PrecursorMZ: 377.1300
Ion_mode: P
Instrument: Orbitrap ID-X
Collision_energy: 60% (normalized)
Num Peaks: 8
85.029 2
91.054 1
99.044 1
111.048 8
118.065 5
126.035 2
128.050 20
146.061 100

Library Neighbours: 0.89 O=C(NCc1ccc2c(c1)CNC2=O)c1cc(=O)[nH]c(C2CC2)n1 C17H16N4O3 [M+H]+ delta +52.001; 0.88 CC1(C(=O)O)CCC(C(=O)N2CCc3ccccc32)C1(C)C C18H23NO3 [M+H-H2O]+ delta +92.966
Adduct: [M+H]+
Formula: C22H17FN2O3
Precursor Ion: C22H18FN2O3+
Fragments: 128.050 C9H6N+; 118.065 C8H8N+; 111.048 C6H6FN+
Smiles: O=C1CC(C(=O)Nc2c(F)cccc2Oc2ccccc2)c2ccccc2N1
